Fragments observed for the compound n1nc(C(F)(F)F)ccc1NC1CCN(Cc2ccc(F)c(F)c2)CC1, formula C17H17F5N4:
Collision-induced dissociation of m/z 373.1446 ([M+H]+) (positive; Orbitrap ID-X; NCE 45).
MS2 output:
MZ | 230.0903 | 210.1091 | 208.0935 | 127.0353 | 84.0807 | 82.0650
RA | 103 | 424 | 20 | 1000 | 33 | 24
ion | C10H11F3N3+ | C12H14F2N+ | C12H12F2N+ | C7H5F2+ | C5H10N+ | C5H8N+
